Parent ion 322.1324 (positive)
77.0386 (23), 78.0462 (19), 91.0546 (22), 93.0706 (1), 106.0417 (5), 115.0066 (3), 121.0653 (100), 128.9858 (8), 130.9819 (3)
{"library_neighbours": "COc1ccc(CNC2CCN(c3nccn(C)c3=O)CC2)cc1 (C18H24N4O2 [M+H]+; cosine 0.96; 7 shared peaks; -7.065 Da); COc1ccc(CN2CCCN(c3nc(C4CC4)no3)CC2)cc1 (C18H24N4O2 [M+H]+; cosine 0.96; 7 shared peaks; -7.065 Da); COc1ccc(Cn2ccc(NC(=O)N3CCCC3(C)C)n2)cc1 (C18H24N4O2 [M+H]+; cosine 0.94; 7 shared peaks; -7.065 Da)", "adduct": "[M+H]+", "neutral_mass": "321.1244", "candidate_formulas": "C16H20ClN3O2 (+2.2 ppm), C14H24FNO2S2 (+5.8 ppm), C17H23NOS2 (+9.4 ppm), C14H19ClF3N3 (+9.9 ppm); 46 CHNOPSFCl formulas within 10 ppm", "formula": "C16H20ClN3O2", "diagnostic_ions": "121.0653 = methoxybenzyl, 91.0546 = benzyl/tropylium, 77.0386 = phenyl", "groups": "amide; methoxy; benzene ring; pyrazole; aryl chloride", "smiles": "n1cc(Cl)c(C(=O)N(CC)Cc2ccc(OC)cc2)n1CC", "instrument": "Bruker timsTOF Pro 2", "collision_energy": "60 eV", "ccs": "169.3"}
